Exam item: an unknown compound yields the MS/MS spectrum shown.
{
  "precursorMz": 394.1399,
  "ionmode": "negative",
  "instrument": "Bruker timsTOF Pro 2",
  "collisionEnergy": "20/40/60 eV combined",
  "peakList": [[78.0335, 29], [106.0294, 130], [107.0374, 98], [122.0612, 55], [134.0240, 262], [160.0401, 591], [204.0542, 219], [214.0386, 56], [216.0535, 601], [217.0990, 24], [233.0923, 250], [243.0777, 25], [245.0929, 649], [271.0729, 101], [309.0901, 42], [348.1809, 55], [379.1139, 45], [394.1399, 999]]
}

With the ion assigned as [M-H]-, the free molecule has mass 394.1399 + 1.0073 = 395.1472.
Candidates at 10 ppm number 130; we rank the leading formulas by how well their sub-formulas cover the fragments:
C11H19F2N9O5 -1.4 ppm, 98%
C19H23F2N3O2S -1.8 ppm, 98%
C21H21N3O5 -2.4 ppm, 98%
C12H23FN7O5P -2.7 ppm, 98%
Result: C21H21N3O5 (-2.4 ppm, RDBE 13). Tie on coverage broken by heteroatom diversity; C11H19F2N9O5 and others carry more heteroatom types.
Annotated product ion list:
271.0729 C14H11N2O4-, loss of C7H9NO
245.0929 C13H13N2O3-, loss of C8H7NO2
233.0923 C12H13N2O3-, loss of C9H7NO2
216.0535 C11H8N2O3-, loss of C10H12NO2
160.0401 C9H6NO2-, loss of C12H14N2O3
134.0240 C7H4NO2-, loss of C14H16N2O3
122.0612 C7H8NO-, loss of C14H12N2O4
107.0374 C6H5NO-, loss of C15H15N2O4
106.0294 C6H4NO-, loss of C15H16N2O4
Pieces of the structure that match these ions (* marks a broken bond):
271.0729 *C(=O)CN(CC)C(=O)c1ccc2c(c1)C(=O)N(C)C2=O
245.0929 *CN(CC)C(=O)c1ccc2c(c1)C(=O)N(C)C2=O
160.0401 *c1ccc2c(c1)C(=O)N(C)C2=O
134.0240 *Oc1ccc(NC(*)=O)cc1
Compound: CCN(CC(=O)Nc1ccc(OC)cc1)C(=O)c1ccc2c(c1)C(=O)N(C)C2=O; Formula: C21H21N3O5
